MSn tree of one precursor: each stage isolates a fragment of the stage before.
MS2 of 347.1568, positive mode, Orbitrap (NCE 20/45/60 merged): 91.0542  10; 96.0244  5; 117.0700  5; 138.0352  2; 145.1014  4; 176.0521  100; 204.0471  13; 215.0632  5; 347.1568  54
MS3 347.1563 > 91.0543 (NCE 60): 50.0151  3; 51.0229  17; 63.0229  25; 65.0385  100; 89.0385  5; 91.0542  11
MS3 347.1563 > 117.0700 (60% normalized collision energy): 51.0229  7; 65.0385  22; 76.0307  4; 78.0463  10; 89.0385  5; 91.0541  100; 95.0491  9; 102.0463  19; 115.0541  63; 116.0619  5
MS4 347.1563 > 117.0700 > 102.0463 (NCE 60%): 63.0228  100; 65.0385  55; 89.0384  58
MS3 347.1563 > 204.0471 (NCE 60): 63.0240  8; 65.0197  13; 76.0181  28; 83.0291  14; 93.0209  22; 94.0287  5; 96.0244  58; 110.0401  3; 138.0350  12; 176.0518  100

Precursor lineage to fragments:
C19H21F2N2O2+ -(C12H14F2N2O2)-> C7H7+
C19H21F2N2O2+ -(C10H12F2N2O2)-> C9H9+ -(CH3)-> C8H6+
C19H21F2N2O2+ -(C8H14FN)-> C11H7FNO2+
1. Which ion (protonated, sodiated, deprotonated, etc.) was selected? [M+H]+
2. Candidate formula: C19H20F2N2O2
3. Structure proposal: O=C(c1cc(OCC(F)F)ccn1)N1CCC(Cc2ccccc2)C1
